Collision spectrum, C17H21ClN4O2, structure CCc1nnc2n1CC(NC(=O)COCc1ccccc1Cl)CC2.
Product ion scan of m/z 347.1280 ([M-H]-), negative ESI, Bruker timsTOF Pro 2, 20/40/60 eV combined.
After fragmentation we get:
1) 109.0643;4 "C7H9O-"
2) 110.0728;8 "C5H8N3-"
3) 124.0885;4 "C6H10N3-"
4) 148.0871;8 "C8H10N3-"
5) 165.1141;41 "C8H13N4-"
6) 207.1245;62 "C10H15N4O-"
7) 347.1278;100 "C17H20ClN4O2-"
